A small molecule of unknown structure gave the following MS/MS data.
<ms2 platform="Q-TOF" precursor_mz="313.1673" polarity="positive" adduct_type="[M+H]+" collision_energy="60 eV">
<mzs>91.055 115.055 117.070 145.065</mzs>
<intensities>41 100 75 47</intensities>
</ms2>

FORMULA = C17H20N4O2
SMILES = Cc1n[nH]c(C2CN(C(=O)c3ccc4c(c3)CCC4)CCO2)n1
NAME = 4-(2,3-dihydro-1H-indene-5-carbonyl)-2-(3-methyl-1H-1,2,4-triazol-5-yl)morpholine
